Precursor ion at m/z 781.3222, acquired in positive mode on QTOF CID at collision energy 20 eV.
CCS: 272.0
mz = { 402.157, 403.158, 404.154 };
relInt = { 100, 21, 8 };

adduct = [2M+Na]+
formula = C19H26ClN3O3
precursor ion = C38H52Cl2N6NaO6+
